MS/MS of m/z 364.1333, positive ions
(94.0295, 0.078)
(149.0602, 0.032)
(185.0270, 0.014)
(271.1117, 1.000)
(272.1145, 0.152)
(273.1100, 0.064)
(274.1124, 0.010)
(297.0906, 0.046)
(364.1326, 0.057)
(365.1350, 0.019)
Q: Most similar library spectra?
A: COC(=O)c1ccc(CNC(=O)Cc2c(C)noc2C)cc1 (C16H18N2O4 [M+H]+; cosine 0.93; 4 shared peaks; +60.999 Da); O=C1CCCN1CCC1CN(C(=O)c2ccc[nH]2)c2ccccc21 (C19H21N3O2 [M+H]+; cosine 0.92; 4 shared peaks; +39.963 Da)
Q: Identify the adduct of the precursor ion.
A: [M+H]+
Q: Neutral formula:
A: C17H21N3O4S
Q: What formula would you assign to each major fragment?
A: 297.0906 C13H17N2O4S+; 271.1117 C12H19N2O3S+; 94.0295 C5H4NO+
Q: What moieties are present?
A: amide; sulfonamide; benzene ring; piperazine
Q: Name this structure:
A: 1-(4-ethoxybenzenesulfonyl)-4-(1H-pyrrole-2-carbonyl)piperazine
Q: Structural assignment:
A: CCOc1ccc(S(=O)(=O)N2CCN(C(=O)c3ccc[nH]3)CC2)cc1
Q: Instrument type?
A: Bruker timsTOF Pro 2
Q: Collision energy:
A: 20 eV
Q: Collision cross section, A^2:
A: 184.0
